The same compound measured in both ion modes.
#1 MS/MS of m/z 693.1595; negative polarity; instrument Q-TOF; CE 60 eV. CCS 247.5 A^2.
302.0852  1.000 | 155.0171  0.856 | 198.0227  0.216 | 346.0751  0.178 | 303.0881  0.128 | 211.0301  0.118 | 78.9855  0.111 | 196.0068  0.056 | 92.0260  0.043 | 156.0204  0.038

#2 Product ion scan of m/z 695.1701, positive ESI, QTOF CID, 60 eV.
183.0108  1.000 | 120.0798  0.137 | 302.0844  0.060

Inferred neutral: 347.0834 from 693.1595 as [2M-H]-; 347.0814 from 695.1701 as [2M+H]+
formula	C17H17NO5S
fragments	from the [2M+H]+ precursor, 302.0844 C16H16NO3S+; 183.0108 C8H7O3S+; 120.0798 C8H10N+
smiles	CS(=O)(=O)c1cccc(C(=O)NC(Cc2ccccc2)C(=O)O)c1
